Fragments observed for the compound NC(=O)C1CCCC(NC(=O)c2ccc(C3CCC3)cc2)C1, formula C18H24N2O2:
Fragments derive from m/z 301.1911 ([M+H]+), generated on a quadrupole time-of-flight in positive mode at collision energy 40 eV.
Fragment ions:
TALL: 131.050 159.081
MEDIUM: 103.055 125.108
CCS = 178.4
